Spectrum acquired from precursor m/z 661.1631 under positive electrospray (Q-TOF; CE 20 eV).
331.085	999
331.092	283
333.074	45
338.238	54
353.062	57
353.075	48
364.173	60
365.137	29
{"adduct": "[2M+H]+", "formula": "C15H14N4O3S", "rdbe": "11"}
